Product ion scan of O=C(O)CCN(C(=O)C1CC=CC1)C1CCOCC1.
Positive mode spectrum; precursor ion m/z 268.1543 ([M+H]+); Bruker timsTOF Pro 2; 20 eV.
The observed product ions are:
LARGE at m/z 174.113.
MEDIUM at m/z 114.092 95.050 250.144 67.055 268.155 156.102.
SMALL at m/z 102.055.
Collision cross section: 161.0
